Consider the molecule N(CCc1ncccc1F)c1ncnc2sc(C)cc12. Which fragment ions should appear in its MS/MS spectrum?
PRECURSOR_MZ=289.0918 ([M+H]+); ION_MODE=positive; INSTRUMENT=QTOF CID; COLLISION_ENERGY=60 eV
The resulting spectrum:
strong (>30%): 124.056 [C7H7FN+] 124.022 178.044 [C8H8N3S+] 149.018 [C7H5N2S+] 96.025 [C5H3FN+] 151.033 [C7H7N2S+]
medium (5-30%): 122.007 104.050 [C7H6N+]
CCS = 163.4
